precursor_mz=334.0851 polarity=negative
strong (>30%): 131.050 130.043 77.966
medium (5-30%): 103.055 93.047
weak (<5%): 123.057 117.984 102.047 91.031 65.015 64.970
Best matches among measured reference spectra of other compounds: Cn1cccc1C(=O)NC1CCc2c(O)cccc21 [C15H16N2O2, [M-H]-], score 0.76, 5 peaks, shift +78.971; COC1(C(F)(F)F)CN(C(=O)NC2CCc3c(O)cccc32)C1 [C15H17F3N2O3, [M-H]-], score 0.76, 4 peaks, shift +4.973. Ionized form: [M-H]-. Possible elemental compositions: C9H20Cl2FN5O3 (-1.0 ppm), C18H14ClN5 (-4.2 ppm), C15H17N3O4S (-4.8 ppm), C15H23ClFNS2 (-6.2 ppm); 81 CHNOPSFCl formulas within 10 ppm. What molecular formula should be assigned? C15H17N3O4S. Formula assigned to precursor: C15H16N3O4S-. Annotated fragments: 131.050 C9H7O-, 130.043 C4H8N3S-, 77.966 NO2S-. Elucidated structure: c12c(O)cccc1C(NS(=O)(=O)c1cnn3c1OCCC3)CC2. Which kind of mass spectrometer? Bruker timsTOF Pro 2. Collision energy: 60 eV. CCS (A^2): 168.0.
